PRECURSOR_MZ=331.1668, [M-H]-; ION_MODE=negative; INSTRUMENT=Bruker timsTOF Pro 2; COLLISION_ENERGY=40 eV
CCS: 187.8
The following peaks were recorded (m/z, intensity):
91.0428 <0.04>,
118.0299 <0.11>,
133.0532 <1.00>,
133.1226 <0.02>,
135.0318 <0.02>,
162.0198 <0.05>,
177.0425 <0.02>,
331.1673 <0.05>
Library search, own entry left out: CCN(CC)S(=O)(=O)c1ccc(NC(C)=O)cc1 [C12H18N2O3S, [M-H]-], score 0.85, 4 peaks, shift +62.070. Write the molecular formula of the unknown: C18H24N2O4. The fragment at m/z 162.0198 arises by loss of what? C10H19NO. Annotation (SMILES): CCC1CCCCN1C(=O)COC(=O)c1ccc(NC(C)=O)cc1.
